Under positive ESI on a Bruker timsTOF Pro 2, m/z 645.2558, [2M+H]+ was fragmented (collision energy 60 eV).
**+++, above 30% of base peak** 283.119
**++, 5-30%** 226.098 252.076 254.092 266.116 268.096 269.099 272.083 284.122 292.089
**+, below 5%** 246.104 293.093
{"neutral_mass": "322.1241", "formula": "C15H16F2N4O2", "precursor_ion": "C30H33F4N8O4+", "rdbe": "9", "smiles": "c1cc(C(=O)NC)cc(NC(=O)c2cn(C)nc2C(F)F)c1C"}
